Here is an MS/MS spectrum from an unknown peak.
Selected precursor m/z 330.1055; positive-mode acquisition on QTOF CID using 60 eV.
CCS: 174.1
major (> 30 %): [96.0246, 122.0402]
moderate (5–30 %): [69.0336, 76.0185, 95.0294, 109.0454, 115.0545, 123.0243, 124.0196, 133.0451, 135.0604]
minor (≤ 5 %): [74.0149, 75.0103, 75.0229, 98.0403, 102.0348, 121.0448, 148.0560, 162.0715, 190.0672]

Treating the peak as [M+H]+ leaves a neutral of 330.1055 - 1.0073 = 329.0982 Da.
formula_candidates=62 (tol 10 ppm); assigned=C17H13F2N3O2; error=+1.9 ppm; rdbe=12
Formulas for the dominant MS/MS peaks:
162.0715 C10H9FN+, loss of C7H5FN2O2
124.0196 C6H3FNO+, loss of C11H11FN2O
96.0246 C5H3FN+, loss of C12H11FN2O2
95.0294 C6H4F+, loss of C11H10FN3O2
76.0185 C5H2N+, loss of C12H12F2N2O2
Bond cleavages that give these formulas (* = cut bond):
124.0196 *C(=O)c1cncc(F)c1
96.0246 *c1cncc(F)c1
95.0294 *c1ccc(F)cc1
76.0185 *c1cncc(*)c1
Thus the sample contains 5-fluoro-N-{2-[2-(4-fluorophenyl)-1,3-oxazol-4-yl]ethyl}pyridine-3-carboxamide (C17H13F2N3O2), drawn as O=C(NCCc1coc(-c2ccc(F)cc2)n1)c1cncc(F)c1.
